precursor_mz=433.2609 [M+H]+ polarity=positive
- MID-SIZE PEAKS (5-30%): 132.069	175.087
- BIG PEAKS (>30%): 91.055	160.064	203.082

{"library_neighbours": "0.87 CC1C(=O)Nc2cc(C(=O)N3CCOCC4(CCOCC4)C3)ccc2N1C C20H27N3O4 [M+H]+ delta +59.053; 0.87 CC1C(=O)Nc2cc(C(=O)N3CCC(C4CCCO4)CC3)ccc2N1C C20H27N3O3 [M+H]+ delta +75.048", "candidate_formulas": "C26H32N4O2 (+2.5 ppm), C18H33F5N4O2 (+2.9 ppm), C18H36N6O4S (+4.0 ppm), C16H36N10S2 (-6.8 ppm); 87 CHNOPSFCl formulas within 10 ppm", "formula": "C26H32N4O2", "diagnostic_ions": "91.055 = benzyl/tropylium", "smiles": "c1c(C(=O)N2CCC3(CCN(Cc4ccccc4)C3)CC2)ccc2c1NC(=O)C(C)N2C", "instrument": "Bruker timsTOF Pro 2", "collision_energy": "60 eV", "ccs": "218.2"}
